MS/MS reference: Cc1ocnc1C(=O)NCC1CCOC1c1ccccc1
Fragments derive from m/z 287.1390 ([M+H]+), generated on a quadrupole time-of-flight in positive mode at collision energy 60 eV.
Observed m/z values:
# DOMINANT, 30-100%
110.024 [C5H4NO2+]
# INTERMEDIATE, 5-30%
68.014 [C3H2NO+]; 115.054 [C9H7+]; 127.055 [C10H7+]; 128.062 [C10H8+]
# MINOR, 0-5%
91.055 [C7H7+]
Collision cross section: 162.8
